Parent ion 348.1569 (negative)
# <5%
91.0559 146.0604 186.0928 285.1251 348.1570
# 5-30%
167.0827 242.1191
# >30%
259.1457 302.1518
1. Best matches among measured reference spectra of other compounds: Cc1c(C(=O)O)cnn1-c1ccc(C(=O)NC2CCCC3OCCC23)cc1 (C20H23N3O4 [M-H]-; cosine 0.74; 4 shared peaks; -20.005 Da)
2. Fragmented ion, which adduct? [M+HCOO]-
3. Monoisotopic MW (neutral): 303.1583
4. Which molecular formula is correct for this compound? C16H21N3O3
5. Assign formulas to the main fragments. 302.1518 C16H20N3O3-; 259.1457 C15H19N2O2-; 242.1191 C15H16NO2-; 167.0827 C8H11N2O2-; 146.0604 C9H8NO-; 91.0559 C7H7-
6. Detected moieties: amide; urea; benzene ring
7. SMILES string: NC(=O)NC(Cc1ccccc1)C(=O)NC1CC2CCC1O2
8. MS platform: Bruker timsTOF Pro 2
9. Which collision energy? 20/40/60 eV combined
10. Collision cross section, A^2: 179.7
